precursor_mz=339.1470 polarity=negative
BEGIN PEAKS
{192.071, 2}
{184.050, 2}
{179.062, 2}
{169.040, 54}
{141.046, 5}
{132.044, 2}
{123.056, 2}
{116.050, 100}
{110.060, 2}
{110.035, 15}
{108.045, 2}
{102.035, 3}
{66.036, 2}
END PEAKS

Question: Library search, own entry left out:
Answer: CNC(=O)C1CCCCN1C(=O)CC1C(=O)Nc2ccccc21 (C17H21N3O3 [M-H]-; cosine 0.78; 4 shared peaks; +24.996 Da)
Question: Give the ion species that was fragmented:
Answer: [M-H]-
Question: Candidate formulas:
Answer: C12H26Cl2N6O (-0.7 ppm), C17H28Cl2F2 (+2.0 ppm), C18H20N4O3 (+2.2 ppm), C15H27ClF2N2S (-2.6 ppm), C13H26F2N4S2 (-7.1 ppm); 48 CHNOPSFCl formulas within 10 ppm
Question: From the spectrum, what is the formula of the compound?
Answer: C18H20N4O3
Question: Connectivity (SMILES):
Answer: c1(C(NC(=O)c2ccc(C#N)cc2C)C2CCOCC2)nc(C)no1
Question: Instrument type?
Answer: Bruker timsTOF Pro 2
Question: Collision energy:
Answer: 60 eV
Question: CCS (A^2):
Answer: 186.8
